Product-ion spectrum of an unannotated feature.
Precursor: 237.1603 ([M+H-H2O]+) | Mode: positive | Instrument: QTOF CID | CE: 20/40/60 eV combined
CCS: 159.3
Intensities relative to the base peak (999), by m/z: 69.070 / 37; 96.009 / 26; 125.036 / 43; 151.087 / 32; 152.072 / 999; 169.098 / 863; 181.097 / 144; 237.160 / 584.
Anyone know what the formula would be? C13H22N2O3. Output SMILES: CC(C)(CO)CNC(=O)c1cc(C(C)(C)C)on1.
